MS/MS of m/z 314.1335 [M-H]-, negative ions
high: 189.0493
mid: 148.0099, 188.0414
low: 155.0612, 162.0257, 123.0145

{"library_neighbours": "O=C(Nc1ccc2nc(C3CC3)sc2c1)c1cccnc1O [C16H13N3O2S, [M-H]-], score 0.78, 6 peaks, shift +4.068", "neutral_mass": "315.1405", "formula": "C17H21N3OS", "fragments": "189.0493 C10H9N2S-; 188.0414 C10H8N2S-; 162.0257 C8H6N2S-; 148.0099 C7H4N2S-", "smiles": "O=C(CCC1CCNC1)Nc1ccc2nc(C3CC3)sc2c1", "instrument": "Orbitrap ID-X", "collision_energy": "60% (normalized)"}
